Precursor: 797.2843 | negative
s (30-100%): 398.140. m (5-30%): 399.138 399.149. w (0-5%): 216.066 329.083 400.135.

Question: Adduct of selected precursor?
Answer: [2M-H]-
Question: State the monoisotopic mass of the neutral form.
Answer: 399.1462
Question: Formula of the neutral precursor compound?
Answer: C20H22ClN5O2
Question: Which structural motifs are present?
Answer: amide, aniline nitrogen, benzene ring, pyridine, piperazine, pyrazole, aryl chloride
Question: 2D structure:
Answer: Cc1cc(C(=O)N2CCN(c3cc(Cl)ccc3C)CC2)c2c(=O)[nH]n(C)c2n1
Question: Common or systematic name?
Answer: 4-[4-(5-chloro-2-methylphenyl)piperazine-1-carbonyl]-1,6-dimethyl-1H,2H,3H-pyrazolo[3,4-b]pyridin-3-one
Question: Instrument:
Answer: Bruker timsTOF Pro 2
Question: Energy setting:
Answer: 40 eV
Question: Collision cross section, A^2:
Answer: 267.5
